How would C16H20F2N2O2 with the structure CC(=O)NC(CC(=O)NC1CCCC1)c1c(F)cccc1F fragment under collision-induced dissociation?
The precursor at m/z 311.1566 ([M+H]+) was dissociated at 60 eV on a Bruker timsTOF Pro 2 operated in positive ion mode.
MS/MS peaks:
# Abundant (>30%)
142.0467 [C7H6F2N+]
# Less abundant (5-30%)
115.0357 [C6H5F2+] / 119.0294 [C8H4F+] / 139.0357 [C8H5F2+] / 147.0359 / 167.0305 [C9H5F2O+]
# Low abundance (<5%)
69.0700 [C5H9+] / 95.0292 [C6H4F+] / 99.0230
Collision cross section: 173.0
